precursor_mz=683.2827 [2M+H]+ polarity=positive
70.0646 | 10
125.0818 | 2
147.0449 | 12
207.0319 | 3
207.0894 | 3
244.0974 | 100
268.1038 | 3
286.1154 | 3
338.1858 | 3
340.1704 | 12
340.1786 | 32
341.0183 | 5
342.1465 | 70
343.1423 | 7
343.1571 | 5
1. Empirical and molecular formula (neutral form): C18H19N3O4
2. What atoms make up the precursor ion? C36H39N6O8+
3. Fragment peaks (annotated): 342.1465 C18H20N3O4+; 244.0974 C14H14NO3+; 147.0449 C9H7O2+; 70.0646 C4H8N+
4. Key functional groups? lactone; amide; benzene ring; pyrrolidine
5. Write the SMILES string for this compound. CCc1nc(C2CCCN2C(=O)C2Cc3ccccc3C(=O)O2)no1
6. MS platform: Bruker timsTOF Pro 2
7. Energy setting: 40 eV
8. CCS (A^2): 240.9
